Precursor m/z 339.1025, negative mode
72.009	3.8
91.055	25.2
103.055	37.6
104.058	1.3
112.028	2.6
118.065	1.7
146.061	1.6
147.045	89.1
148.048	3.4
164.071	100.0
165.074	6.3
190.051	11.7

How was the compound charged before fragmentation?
[M-H]-
Formula:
C15H20N2O5S
Functional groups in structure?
carboxylic acid; sulfone; urea; benzene ring
Give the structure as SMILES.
O=C(O)C(Cc1ccccc1)NC(=O)N(C)C1CCS(=O)(=O)C1
MS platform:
Bruker timsTOF Pro 2
Energy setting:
40 eV
Collision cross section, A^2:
179.8
